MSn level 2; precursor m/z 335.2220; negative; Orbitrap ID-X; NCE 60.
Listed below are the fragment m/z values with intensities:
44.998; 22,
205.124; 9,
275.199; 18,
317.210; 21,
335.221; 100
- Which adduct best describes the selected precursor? [M-H]-
- Formulas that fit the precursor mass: C15H33ClN4O2 (+0.2 ppm), C14H33N4O3P (+0.7 ppm), C13H29FN6O3 (+2.3 ppm), C20H32O4 (-2.3 ppm), C13H32N6O2S (-4.4 ppm); 8 CHNOPSFCl formulas within 5 ppm
- Formula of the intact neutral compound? C20H32O4
- Class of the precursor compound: Lipids and lipid-like molecules > Prenol lipids > Diterpenoids
- Common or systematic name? Dihydroagathic acid
- Structure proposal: C=C1CCC2C(C)(C(=O)O)CCCC2(C)C1CCC(C)CC(=O)O
- Known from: Pinus sylvestris, Pinus merkusii, among others
